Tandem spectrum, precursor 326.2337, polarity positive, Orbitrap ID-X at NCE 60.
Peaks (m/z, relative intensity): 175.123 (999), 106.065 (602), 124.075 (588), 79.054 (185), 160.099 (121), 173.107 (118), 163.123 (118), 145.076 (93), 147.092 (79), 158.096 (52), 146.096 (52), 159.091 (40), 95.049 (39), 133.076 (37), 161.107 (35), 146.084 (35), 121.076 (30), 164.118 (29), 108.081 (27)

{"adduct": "[M+H]+", "candidate_formulas": "C15H32FNO5 (-0.1 ppm), C19H27N5 (-0.7 ppm), C18H31NO4 (+3.4 ppm), C16H33F2NOS (+4.1 ppm); 6 CHNOPSFCl formulas within 5 ppm", "formula": "C19H27N5", "groups": "pyridine, pyrrolidine, pyrimidine", "smiles": "Cc1ccc(CNc2nccc(C(C)(C)C)n2)c(N2CCCC2)n1", "name": "4-tert-butyl-N-{[6-methyl-2-(pyrrolidin-1-yl)pyridin-3-yl]methyl}pyrimidin-2-amine"}
